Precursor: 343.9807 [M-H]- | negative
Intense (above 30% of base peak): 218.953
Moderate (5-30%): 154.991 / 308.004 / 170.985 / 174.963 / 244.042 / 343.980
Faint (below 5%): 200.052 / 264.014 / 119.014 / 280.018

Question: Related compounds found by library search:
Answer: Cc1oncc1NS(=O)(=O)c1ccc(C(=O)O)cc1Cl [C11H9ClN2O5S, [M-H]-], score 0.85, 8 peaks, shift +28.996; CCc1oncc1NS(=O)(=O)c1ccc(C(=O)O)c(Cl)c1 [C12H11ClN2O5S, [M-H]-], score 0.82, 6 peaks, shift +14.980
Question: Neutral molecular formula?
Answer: C13H9ClFNO5S
Question: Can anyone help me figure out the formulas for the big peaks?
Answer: 308.004 C13H7FNO5S-, 264.014 C12H7FNO3S-, 218.953 C7H4ClO4S-, 174.963 C6H4ClO2S-, 154.991 C7H4ClO2-, 119.014 C7H3O2-
Question: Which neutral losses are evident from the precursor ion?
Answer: ClH (hydrogen chloride) to 308.004
Question: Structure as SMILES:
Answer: O=C(O)c1ccc(S(=O)(=O)Nc2c(O)cccc2F)c(Cl)c1
Question: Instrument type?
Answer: Bruker timsTOF Pro 2
Question: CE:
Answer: 20 eV
Question: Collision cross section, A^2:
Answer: 166.5
